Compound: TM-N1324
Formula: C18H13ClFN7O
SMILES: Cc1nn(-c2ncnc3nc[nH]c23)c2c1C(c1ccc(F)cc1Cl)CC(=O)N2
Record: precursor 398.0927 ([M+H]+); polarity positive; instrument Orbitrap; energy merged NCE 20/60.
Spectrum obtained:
mz: [119.0351, 135.0539, 136.0617, 175.0722, 202.0779, 242.0791, 320.1066, 398.0928]
intensity: [12, 55, 26, 8, 22, 36, 58, 100]
